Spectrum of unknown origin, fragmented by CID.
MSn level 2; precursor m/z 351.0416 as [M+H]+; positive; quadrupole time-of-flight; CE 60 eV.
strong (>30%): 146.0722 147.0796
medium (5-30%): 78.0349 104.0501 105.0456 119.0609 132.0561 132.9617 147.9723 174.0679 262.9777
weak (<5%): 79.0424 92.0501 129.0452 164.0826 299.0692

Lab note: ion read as [M+H]+, so M = 351.0416 - 1.0073 = 350.0343 Da.
Note: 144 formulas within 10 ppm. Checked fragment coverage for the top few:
C12H15ClN2O6S +1.1 ppm, 100%
C15H12Cl2N4O2 +1.7 ppm, 100%
C14H12ClN4O3P +2.2 ppm, 100%
C13H11ClN6O2S -2.7 ppm, 100%
Fragment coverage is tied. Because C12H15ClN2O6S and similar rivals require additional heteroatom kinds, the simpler C15H12Cl2N4O2 is chosen (+1.7 ppm; RDBE 11).
So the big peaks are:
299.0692 C15H12ClN4O+, loss of ClHO
147.9723 C5H4Cl2N+, loss of C10H9N3O2
146.0722 C8H8N3+, loss of C7H5Cl2NO2
132.9617 C5H3Cl2+, loss of C10H10N4O2
132.0561 C7H6N3+, loss of C8H7Cl2NO2
129.0452 C8H5N2+, loss of C7H8Cl2N2O2
Fragments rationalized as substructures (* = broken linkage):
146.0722 *c1cnc2c(c1)c(C)nn2C
Conclusion: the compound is Cc1nn(C)c2ncc(C(=O)Nc3cc(Cl)c(Cl)cc3O)cc12, formula C15H12Cl2N4O2.
